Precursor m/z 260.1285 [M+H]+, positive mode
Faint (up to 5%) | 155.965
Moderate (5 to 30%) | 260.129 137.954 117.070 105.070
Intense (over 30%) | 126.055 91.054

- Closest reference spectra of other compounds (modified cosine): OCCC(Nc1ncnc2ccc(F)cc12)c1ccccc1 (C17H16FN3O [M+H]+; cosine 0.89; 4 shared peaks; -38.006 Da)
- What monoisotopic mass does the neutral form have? 259.1208
- what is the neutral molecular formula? C15H17NO3
- Fragment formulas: 126.055 C6H8NO2+; 117.070 C9H9+; 105.070 C8H9+; 91.054 C7H7+
- functional_groups: alcohol; benzene ring; pyridine
- Connectivity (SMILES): Cc1c(O)c(=O)ccn1C(CO)Cc1ccccc1
- Which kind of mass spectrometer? Orbitrap ID-X
- Energy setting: 30% (normalized)
